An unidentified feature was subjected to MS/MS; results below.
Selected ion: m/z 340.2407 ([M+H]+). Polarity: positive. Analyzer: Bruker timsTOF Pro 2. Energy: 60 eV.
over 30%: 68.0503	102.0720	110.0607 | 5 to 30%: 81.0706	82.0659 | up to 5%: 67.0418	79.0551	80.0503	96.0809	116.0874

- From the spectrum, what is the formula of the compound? C18H30FN3O2
- Structure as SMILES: COC1CCC(NCC2CC(F)CN2Cc2c(C)noc2C)CC1
